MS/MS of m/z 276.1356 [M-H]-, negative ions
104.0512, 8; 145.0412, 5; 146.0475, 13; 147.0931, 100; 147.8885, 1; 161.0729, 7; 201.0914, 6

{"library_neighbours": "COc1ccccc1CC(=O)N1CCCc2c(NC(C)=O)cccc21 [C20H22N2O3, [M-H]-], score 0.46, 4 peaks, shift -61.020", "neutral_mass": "277.1426", "formula": "C14H19N3O3", "fragments": "147.0931 C9H11N2-, 146.0475 C8H6N2O-, 104.0512 C7H6N-", "smiles": "CC(C(=O)O)N(C)C(=O)c1ccc(N2CCCC2)nc1", "name": "2-{N-methyl-1-[6-(pyrrolidin-1-yl)pyridin-3-yl]formamido}propanoic acid", "instrument": "Bruker timsTOF Pro 2", "collision_energy": "40 eV", "ccs": "184.6"}
